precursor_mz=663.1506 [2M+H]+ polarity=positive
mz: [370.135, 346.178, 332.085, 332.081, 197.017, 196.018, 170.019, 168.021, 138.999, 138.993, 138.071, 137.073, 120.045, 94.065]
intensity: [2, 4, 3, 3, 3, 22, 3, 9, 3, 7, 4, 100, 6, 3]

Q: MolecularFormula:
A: C16H14ClN3O3
Q: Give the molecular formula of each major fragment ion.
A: 168.021 C8H7ClNO+, 138.993 C7H4ClO+, 120.045 C7H6NO+
Q: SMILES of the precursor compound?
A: NC(=O)c1ccc(NC(=O)CNC(=O)c2cccc(Cl)c2)cc1
Q: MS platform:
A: Bruker timsTOF Pro 2
Q: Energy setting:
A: 40 eV
Q: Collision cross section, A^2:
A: 253.7
